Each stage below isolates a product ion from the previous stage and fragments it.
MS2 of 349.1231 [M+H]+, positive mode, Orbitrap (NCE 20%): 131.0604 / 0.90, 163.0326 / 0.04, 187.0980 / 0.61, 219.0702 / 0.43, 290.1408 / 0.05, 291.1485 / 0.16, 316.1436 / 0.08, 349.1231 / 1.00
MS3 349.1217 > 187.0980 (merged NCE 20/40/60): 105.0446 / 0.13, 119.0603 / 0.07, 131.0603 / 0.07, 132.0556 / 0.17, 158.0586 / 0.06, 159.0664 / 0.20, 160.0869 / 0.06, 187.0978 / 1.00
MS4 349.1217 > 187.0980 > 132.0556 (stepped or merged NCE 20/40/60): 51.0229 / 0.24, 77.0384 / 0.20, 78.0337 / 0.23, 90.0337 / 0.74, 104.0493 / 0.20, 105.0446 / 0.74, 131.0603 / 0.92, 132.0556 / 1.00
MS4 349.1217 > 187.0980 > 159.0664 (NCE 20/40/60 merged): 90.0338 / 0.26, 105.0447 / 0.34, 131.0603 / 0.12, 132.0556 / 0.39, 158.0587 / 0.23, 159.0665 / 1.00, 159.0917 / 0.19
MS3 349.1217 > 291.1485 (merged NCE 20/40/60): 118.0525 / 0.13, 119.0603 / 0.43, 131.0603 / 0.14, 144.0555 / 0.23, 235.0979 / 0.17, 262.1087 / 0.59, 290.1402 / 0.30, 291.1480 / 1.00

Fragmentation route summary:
C18H17N6S+ -(C8H6N2S)-> C10H11N4+ -(C3H5N)-> C7H6N3+
C18H17N6S+ -(C8H6N2S)-> C10H11N4+ -(C2H4)-> C8H7N4+
{"formula": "C18H16N6S", "name": "1H-benzimidazol-2-ylmethyl 9-ethyl-9H-[1,2,4]triazolo[4,3-a]benzimidazol-3-yl sulfide", "smiles": "CCn1c2ccccc2n2c(SCc3nc4ccccc4[nH]3)nnc12"}
